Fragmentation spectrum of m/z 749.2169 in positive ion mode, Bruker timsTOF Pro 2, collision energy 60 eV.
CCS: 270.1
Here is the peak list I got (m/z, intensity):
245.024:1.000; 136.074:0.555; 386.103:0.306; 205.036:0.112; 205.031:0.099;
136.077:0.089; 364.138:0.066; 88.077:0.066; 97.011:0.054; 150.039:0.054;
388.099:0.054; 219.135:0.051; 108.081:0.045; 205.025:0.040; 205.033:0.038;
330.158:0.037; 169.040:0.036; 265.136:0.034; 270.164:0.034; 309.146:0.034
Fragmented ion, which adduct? [2M+Na]+. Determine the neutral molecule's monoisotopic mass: 363.1140. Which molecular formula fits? C18H21NO5S. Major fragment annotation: 136.077 C8H10NO+; 136.074 C6H11NNaO+; 108.081 C7H10N+; 88.077 C4H10NO+. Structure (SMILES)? COc1ccc2sc(C(=O)N(CC(=O)O)C3CCOCC3)c(C)c2c1.
